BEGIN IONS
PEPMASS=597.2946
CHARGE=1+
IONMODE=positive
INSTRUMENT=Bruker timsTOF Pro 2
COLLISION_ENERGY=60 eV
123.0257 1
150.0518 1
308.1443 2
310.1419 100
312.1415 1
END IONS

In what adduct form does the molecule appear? [2M+Na]+. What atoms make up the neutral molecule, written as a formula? C17H21NO3. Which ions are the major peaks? 310.1419 C17H21NNaO3+. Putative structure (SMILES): Cc1ccc2c(CC(=O)NCC3CCCO3)coc2c1C.
